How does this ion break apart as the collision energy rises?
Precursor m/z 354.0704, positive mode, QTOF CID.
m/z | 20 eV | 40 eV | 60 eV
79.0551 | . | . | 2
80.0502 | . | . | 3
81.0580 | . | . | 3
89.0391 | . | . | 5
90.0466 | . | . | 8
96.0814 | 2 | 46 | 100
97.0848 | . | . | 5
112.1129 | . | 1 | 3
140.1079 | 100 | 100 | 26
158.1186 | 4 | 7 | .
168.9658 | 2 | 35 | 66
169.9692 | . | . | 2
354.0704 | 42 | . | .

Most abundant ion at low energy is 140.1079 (C8H14NO+); at high energy it is 96.0814 (C6H10N+).
Which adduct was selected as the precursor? [M+H]+. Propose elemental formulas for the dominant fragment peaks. 168.9658 C7H6Br+, 140.1079 C8H14NO+, 96.0814 C6H10N+. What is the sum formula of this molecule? C16H20BrNO3. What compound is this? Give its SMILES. O=C(O)CCC1CCCN(C(=O)Cc2cccc(Br)c2)C1.
